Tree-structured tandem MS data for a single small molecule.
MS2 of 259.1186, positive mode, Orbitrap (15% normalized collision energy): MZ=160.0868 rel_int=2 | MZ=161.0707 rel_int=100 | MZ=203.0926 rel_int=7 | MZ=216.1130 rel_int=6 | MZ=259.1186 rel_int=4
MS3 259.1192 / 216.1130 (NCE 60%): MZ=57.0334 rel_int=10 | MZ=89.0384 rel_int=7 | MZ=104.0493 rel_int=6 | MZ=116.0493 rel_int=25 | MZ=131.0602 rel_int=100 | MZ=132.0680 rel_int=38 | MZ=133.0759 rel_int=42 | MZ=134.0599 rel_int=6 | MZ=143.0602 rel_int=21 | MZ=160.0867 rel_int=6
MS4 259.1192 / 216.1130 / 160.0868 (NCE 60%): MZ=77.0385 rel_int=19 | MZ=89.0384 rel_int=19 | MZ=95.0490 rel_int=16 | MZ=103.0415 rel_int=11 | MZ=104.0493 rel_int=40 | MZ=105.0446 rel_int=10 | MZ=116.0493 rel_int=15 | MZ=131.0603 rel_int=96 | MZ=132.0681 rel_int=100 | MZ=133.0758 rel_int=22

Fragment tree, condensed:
C13H15N4O2+, minus CHNO gives C12H14N3O+, minus C3H4O gives C9H10N3+
1. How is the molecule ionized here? [M+H]+
2. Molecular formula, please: C13H14N4O2
3. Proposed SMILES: CCc1nc(CNc2cccc3c2C(=O)NC3)no1
